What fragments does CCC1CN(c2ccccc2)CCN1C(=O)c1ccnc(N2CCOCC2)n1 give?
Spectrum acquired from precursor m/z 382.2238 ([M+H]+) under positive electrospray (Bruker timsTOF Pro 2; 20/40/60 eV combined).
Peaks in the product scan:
w [up to 5%]: [147.0677; 289.1671; 339.1827]
m [5 to 30%]: [93.0456; 120.0566; 191.0939; 263.1514; 311.1516; 364.2147]
s [over 30%]: [164.0826; 235.1199; 382.2255]
CCS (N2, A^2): 196.6
